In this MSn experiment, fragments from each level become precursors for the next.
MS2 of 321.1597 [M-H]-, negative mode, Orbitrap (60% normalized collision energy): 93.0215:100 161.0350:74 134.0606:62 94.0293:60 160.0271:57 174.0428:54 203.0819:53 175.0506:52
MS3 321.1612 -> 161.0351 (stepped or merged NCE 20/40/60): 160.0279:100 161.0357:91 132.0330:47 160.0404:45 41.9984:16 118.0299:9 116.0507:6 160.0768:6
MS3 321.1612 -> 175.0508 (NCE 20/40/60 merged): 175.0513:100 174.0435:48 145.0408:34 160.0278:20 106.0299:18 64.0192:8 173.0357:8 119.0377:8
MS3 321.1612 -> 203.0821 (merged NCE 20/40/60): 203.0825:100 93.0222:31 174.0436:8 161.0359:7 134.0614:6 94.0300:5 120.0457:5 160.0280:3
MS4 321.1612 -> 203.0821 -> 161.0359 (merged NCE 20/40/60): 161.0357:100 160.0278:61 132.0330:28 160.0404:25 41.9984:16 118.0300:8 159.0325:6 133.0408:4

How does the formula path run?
C20H21N2O2- -(C12H16)-> C8H5N2O2-
C20H21N2O2- -(C11H14)-> C9H7N2O2-
C20H21N2O2- -(C9H10)-> C11H11N2O2- -(C3H6)-> C8H5N2O2-
FORMULA: C20H22N2O2
SMILES: C(=O)(c1cncc(O)c1)N(C1CC1)C1CC(c2ccccc2C)C1
